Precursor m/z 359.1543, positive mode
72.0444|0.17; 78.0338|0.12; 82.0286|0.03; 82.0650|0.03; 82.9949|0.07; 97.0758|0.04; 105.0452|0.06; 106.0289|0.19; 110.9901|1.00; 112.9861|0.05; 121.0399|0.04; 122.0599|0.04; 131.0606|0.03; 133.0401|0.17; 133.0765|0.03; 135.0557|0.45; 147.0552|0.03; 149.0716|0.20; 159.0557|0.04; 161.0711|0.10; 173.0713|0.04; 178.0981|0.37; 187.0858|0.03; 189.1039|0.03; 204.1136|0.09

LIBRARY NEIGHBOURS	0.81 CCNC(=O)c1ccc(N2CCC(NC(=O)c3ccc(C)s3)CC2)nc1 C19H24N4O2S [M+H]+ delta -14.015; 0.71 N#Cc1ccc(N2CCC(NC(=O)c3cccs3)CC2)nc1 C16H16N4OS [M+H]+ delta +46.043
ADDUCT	[M+H]+
NEUTRAL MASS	358.1463
CANDIDATE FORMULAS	C10H24ClFN8OS (+1.1 ppm), C18H28ClO3P (+1.6 ppm), C18H22N4O2S (+1.9 ppm), C12H24F2N4O4S (-4.5 ppm), C20H23ClN2O2 (+6.2 ppm); 78 CHNOPSFCl formulas within 10 ppm
FORMULA	C18H22N4O2S
FRAGMENTS	178.0981 C9H12N3O+, 149.0716 C8H9N2O+, 135.0557 C7H7N2O+, 133.0401 C7H5N2O+, 110.9901 C5H3OS+, 106.0289 C6H4NO+, 78.0338 C5H4N+, 72.0444 C3H6NO+
SMILES	N(C)(C)C(=O)c1ccc(N2CCC(NC(=O)c3cccs3)CC2)nc1
INSTRUMENT	Bruker timsTOF Pro 2
COLLISION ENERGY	60 eV
CCS	190.7
